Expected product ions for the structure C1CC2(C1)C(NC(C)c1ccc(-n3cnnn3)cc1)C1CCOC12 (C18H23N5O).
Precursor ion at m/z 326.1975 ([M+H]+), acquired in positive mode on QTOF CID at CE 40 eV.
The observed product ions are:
  77.0380	5
  91.0539	6
  101.0386	7
  104.0618	9
  105.0706	7
  118.0651	8
  128.0499	100
  145.0761	51
CCS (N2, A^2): 185.4
